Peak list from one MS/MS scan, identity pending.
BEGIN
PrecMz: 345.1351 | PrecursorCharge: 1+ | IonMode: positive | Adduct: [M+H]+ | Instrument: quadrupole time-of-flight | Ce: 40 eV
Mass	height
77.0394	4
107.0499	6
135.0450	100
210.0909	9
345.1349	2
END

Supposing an [M+H]+ ion, M works out to 345.1351 - 1.0073 = 344.1278 Da.
formula_candidates=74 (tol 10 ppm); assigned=C20H16N4O2; error=+1.4 ppm; rdbe=15
Taking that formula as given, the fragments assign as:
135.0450 C8H7O2+, loss of C12H10N4; methylenedioxybenzyl or methoxybenzoyl
107.0499 C7H7O+, loss of C13H10N4O
77.0394 C6H5+, loss of C14H12N4O2; phenyl
Possible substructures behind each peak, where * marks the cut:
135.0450 *C(=O)c1ccc(OC)cc1
107.0499 *c1ccc(OC)cc1
77.0394 *c1ccccc1
Our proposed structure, COc1ccc(C(=O)Nc2c(-c3ccccc3)nc3ncccn23)cc1, matches the formula C20H16N4O2.
